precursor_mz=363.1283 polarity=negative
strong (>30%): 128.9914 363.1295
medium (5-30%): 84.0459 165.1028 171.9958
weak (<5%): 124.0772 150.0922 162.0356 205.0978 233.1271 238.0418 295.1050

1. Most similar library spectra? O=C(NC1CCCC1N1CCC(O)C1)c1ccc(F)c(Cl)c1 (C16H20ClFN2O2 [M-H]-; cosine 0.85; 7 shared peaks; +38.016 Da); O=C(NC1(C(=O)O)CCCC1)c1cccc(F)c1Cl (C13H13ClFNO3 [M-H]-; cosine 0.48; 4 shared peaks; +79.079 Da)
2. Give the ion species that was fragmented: [M-H]-
3. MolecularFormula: C19H22ClFN2O2
4. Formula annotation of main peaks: 205.0978 C11H13N2O2-; 165.1028 C9H13N2O-; 128.9914 C6H3ClF-; 84.0459 C4H6NO-
5. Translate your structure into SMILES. O=C(NCC1CC2(CCC2)CN1C(=O)C1CC1)c1ccc(F)c(Cl)c1
6. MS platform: Bruker timsTOF Pro 2
7. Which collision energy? 40 eV
8. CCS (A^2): 192.5
